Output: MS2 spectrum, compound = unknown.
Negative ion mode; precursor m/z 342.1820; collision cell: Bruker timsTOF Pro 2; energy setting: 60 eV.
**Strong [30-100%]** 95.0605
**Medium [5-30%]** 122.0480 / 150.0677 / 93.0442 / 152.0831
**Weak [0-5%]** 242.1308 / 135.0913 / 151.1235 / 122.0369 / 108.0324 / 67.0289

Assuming [M-H]-, what neutral mass results? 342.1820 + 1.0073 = 343.1893 Da.
Formula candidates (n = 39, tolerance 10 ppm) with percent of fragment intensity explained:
C19H25N3O3 -0.9 ppm, 100%
C13H26N7O2P +2.1 ppm, 100%
C15H21N9O +6.9 ppm, 100%
Spectrum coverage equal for C19H25N3O3 and C15H21N9O. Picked C19H25N3O3, -0.9 ppm, RDBE 9.
Consistent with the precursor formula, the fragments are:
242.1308 C14H16N3O-, loss of C5H8O2
152.0831 C7H10N3O-, loss of C12H14O2
151.1235 C9H15N2-, loss of C10H9NO3
150.0677 C7H8N3O-, loss of C12H16O2
135.0913 C8H11N2-, loss of C11H13NO3
122.0480 C6H6N2O-, loss of C13H18NO2
95.0605 C5H7N2-, loss of C14H17NO3
93.0442 C5H5N2-, loss of C14H19NO3
Observed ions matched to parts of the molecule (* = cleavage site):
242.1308 *c1ccc(CN(C)C(=O)c2cnn(*)c2CC)cc1
152.0831 *N(C)C(=O)c1cnn(*)c1CC
151.1235 *c1cnn(C(C)(C)C)c1CC
150.0677 *N(C)C(=O)c1cnn(*)c1CC
Output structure CCc1c(C(=O)N(C)Cc2ccc(C(=O)O)cc2)cnn1C(C)(C)C, formula C19H25N3O3.
